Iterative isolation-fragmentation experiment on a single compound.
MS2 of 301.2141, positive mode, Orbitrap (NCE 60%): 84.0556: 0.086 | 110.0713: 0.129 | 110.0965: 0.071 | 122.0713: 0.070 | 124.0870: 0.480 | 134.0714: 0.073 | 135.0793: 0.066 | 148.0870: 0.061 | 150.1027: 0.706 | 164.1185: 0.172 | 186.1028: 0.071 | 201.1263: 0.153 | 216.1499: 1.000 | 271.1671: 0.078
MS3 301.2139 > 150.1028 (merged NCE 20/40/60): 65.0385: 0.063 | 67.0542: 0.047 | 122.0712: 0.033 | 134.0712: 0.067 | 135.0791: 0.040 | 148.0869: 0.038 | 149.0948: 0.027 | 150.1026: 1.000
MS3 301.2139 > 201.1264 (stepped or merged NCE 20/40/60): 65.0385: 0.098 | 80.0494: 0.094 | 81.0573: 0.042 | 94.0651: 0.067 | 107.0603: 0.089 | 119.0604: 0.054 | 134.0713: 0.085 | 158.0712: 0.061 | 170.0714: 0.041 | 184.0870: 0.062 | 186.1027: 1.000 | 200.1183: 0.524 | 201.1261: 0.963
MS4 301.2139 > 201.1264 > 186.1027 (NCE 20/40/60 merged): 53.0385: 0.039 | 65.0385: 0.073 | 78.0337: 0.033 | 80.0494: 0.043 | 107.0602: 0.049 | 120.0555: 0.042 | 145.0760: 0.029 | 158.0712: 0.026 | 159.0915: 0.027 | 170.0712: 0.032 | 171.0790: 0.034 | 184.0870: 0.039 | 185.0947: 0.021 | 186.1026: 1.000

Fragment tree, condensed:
C16H25N6+ -(C8H13N3)-> C8H12N3+
C16H25N6+ -(C4H10N3)-> C12H15N3+ -(CH3)-> C11H12N3+
Determine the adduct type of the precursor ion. [M+H]+. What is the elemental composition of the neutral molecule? C16H24N6. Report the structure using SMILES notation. Cn1cnnc1C1CCN(c2nccc(C(C)(C)C)n2)CC1.
